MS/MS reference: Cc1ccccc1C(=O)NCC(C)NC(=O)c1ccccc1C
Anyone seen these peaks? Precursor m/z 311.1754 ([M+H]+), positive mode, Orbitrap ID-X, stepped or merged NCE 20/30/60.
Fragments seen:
mz <- c(119.049, 91.054, 176.107, 175.123, 109.064, 311.176, 58.065)
intensity <- c(100, 33, 18, 17, 12, 7, 5)
